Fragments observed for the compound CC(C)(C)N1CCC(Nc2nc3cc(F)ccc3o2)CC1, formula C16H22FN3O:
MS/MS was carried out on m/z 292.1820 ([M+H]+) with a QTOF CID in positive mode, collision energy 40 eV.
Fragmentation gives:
82.066 4 C5H8N+
84.082 53 C5H10N+
111.025 2
153.047 100 C7H6FN2O+
219.094 2 C12H12FN2O+
236.120 8 C12H15FN3O+
